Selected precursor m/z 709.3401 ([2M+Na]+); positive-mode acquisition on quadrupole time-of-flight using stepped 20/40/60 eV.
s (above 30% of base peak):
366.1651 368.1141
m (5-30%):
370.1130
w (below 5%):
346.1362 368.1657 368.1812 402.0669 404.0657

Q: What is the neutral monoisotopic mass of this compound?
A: 343.1759
Q: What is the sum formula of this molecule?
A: C18H24F3NO2
Q: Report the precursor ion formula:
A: C36H48F6N2NaO4+
Q: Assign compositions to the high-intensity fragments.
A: 366.1651 C18H24F3NNaO2+
